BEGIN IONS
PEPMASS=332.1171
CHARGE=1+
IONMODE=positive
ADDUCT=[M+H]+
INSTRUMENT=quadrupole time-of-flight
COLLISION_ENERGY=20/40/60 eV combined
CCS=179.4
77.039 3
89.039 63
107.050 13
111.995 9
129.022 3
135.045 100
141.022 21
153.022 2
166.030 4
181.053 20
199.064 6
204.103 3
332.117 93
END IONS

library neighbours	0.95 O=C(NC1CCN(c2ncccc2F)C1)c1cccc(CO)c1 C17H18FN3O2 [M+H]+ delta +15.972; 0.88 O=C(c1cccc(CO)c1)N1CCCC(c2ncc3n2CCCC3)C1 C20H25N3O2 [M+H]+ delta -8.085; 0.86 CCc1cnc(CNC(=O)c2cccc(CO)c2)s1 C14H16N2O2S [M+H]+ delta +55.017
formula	C17H18ClN3O2
smiles	O=C(NC1CCN(c2ncccc2Cl)C1)c1cccc(CO)c1
